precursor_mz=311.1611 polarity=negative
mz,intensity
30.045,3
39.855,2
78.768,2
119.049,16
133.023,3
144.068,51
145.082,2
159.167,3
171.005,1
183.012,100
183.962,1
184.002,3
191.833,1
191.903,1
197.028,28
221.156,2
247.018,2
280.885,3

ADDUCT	[M-H]-
FORMULA	C15H24N2O5
FRAGMENTS	144.068 C6H10NO3-
GROUPS	carboxylic acid; amide; lactam; morpholine
SMILES	O=C(O)CC1COCCN1C(=O)CN1CCCCCCC1=O
INSTRUMENT	Bruker timsTOF Pro 2
COLLISION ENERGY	60 eV
CCS	197.7
